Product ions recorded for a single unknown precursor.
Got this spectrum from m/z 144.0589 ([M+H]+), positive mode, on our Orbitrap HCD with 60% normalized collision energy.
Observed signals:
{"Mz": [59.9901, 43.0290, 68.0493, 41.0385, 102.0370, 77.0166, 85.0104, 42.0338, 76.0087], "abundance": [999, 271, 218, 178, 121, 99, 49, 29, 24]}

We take [M+H]+, so the intact neutral weighs 144.0589 - 1.0073 = 143.0516 Da.
No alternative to C5H9N3S lies within 5 ppm; its error is -0.7 ppm and RDBE is 3.
Assign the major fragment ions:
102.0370 C4H8NS+, loss of CH2N2
68.0493 C4H6N+, loss of CH4N2S
59.9901 CH2NS+, loss of C4H8N2
43.0290 CH3N2+, loss of C4H7NS
41.0385 C3H5+, loss of C2H5N3S
What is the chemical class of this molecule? Organosulfur compounds > Isothioureas
The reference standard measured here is Kevetrin, C5H9N3S, N#CCCCSC(=N)N.
